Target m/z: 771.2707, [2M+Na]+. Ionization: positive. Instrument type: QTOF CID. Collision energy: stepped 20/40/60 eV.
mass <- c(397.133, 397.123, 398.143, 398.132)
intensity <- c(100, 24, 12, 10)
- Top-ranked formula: C18H22N4O3S
